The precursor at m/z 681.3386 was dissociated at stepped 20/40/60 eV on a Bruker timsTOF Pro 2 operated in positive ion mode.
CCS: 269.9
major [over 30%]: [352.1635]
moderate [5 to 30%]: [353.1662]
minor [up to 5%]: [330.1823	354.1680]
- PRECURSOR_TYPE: [2M+Na]+
- Exact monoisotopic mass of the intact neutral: 329.1739
- Composition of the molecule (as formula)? C18H23N3O3
- Product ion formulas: 352.1635 C18H23N3NaO3+
